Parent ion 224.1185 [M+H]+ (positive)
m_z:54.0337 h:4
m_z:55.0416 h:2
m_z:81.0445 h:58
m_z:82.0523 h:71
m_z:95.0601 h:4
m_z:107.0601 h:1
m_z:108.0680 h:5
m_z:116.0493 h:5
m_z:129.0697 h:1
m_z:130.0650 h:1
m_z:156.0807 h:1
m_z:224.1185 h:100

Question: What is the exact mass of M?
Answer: 223.1109
Question: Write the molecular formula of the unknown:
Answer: C14H13N3
Question: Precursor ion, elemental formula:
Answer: C14H14N3+
Question: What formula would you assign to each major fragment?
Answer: 116.0493 C8H6N+; 82.0523 C4H6N2+; 81.0445 C4H5N2+
Question: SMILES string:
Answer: N#Cc1ccc(C2CCCc3cncn32)cc1
Question: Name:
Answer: Fadrozole
Question: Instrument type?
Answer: Orbitrap ID-X
Question: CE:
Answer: NCE 20/45/60 merged
